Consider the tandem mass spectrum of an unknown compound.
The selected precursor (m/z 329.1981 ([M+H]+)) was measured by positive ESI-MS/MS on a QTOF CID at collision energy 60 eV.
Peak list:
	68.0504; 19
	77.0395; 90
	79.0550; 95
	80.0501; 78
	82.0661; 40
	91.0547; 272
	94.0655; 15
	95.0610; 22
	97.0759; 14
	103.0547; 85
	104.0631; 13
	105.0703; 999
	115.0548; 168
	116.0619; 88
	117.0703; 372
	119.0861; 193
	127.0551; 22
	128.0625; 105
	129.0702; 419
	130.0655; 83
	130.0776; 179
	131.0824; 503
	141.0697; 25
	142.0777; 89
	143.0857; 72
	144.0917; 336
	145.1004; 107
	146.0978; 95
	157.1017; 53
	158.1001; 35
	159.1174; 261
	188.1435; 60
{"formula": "C18H24N4O2", "smiles": "Cc1ccccc1C1CC(C)N(CCc2cn(CC(=O)O)nn2)C1"}
